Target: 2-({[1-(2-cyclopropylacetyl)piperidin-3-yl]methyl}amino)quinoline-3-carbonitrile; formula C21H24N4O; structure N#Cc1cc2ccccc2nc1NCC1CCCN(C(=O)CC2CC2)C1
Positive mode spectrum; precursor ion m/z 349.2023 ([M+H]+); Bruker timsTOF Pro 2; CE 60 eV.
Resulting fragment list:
abundant (> 30 %):
153.046 [C10H5N2+], 182.072 [C11H8N3+]
less abundant (5–30 %):
98.097 [C6H12N+], 128.051 [C9H6N+], 155.061 [C10H7N2+], 170.072 [C10H8N3+]
low abundance (≤ 5 %):
79.055 [C6H7+], 81.071 [C6H9+], 96.081 [C6H10N+], 126.035 [C9H4N+], 194.072 [C12H8N3+], 208.087
CCS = 186.1
